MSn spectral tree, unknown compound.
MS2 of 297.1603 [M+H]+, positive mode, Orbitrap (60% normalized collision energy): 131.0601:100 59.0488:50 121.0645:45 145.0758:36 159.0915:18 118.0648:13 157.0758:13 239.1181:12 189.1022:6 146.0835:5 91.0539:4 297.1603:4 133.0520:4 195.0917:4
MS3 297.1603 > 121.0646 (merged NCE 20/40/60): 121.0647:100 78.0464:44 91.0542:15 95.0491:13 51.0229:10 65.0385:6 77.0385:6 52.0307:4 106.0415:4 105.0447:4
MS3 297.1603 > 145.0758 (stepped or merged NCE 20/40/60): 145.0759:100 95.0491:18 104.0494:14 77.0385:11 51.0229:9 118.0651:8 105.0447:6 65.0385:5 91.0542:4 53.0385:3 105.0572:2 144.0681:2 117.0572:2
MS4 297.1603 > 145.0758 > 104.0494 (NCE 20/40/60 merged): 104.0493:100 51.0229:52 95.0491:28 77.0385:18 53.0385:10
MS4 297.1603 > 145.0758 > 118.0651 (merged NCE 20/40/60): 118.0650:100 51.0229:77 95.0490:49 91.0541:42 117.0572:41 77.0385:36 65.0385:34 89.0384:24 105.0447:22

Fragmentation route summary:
C18H21N2O2+ -(C10H12N2O)-> C8H9O+
C18H21N2O2+ -(C9H12O2)-> C9H9N2+ -(C2H3N)-> C7H6N+
C18H21N2O2+ -(C9H12O2)-> C9H9N2+ -(CHN)-> C8H8N+
Formula: C18H20N2O2
Smiles: COCCn1c(Cc2ccc(OC)cc2)nc2ccccc21
